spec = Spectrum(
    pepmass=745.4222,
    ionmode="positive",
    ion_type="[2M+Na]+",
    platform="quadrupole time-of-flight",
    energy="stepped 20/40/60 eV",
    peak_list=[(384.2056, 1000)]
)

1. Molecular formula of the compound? C20H28FN3O2
2. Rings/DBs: 8
